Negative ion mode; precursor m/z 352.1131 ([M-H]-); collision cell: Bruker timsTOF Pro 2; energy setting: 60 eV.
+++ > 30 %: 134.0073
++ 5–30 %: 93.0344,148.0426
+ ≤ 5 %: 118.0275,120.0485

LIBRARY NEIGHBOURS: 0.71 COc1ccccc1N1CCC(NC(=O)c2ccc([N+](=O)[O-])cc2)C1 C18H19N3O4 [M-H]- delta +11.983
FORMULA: C19H19N3O2S
PRECURSOR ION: C19H18N3O2S-
RDBE: 12
SMILES: O=C(NCc1cccc(O)c1)N1CCCC1c1nc2ccccc2s1
